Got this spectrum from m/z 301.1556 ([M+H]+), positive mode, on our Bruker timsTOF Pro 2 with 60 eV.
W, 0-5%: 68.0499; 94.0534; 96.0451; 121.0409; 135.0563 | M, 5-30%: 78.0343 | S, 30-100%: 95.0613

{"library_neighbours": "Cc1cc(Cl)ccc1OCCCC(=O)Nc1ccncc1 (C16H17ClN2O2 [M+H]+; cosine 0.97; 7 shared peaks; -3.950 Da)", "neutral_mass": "300.1474", "candidate_formulas": "C14H21FN2O4 (-0.7 ppm), C17H20N2O3 (+3.1 ppm), C15H17FN6 (-5.2 ppm); 32 CHNOPSFCl formulas within 10 ppm", "formula": "C17H20N2O3", "precursor_ion": "C17H21N2O3+", "smiles": "CCOc1ccccc1OCCCC(=O)Nc1ccncc1"}
